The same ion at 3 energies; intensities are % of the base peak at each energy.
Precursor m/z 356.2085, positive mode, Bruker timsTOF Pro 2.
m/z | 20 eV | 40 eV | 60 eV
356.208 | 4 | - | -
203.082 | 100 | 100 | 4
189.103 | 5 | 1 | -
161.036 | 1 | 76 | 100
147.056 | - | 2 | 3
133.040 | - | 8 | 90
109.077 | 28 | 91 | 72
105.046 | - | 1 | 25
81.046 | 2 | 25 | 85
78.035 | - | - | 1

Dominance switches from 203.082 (C11H11N2O2+) to 161.036 (C8H5N2O2+) across the collision energy range.
Precursor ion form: [M+H]+. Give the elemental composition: C19H25N5O2. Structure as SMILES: CC(C)n1c(=O)[nH]c2ccc(C(=O)N(CC)Cc3cnn(CC)c3)cc21.
